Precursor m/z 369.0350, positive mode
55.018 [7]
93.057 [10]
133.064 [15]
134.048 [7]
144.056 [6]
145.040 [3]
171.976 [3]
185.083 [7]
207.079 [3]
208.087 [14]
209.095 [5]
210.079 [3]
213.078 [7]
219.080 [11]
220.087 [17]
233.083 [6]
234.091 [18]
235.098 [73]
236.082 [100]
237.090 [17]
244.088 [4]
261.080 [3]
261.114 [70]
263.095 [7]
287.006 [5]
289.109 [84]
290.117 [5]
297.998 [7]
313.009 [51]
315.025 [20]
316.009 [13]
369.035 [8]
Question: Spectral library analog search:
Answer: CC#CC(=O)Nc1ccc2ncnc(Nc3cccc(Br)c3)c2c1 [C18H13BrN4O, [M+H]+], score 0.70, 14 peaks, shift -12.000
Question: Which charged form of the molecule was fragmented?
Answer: [M+H]+
Question: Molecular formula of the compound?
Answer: C17H13BrN4O
Question: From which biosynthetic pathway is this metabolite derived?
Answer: Alkaloids / Anthranilic acid alkaloids
Question: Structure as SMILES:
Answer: C=CC(=O)Nc1ccc2ncnc(Nc3cccc(Br)c3)c2c1
Question: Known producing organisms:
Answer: Homo sapiens
Question: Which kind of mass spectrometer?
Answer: Orbitrap ID-X
Question: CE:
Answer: NCE 60
